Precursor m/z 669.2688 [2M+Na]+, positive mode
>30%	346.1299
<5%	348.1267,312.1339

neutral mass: 323.1401
formula: C16H22ClN3O2
instrument: Bruker timsTOF Pro 2
collision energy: 20/40/60 eV combined
ccs: 250.8
